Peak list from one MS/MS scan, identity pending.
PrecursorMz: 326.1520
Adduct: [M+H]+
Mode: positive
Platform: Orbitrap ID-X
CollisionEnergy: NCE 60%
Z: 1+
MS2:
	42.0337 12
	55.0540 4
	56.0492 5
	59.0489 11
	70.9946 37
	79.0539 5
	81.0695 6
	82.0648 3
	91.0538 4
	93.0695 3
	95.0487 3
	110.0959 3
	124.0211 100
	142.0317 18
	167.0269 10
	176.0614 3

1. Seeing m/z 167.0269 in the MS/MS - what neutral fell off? C8H17NO2
2. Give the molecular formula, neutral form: C15H23N3O3S
3. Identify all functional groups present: methoxy, urea, piperidine, thiazole
4. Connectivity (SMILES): C1CC2(CCN(C(=O)NCc3csc(C(C)OC)n3)CC2)O1
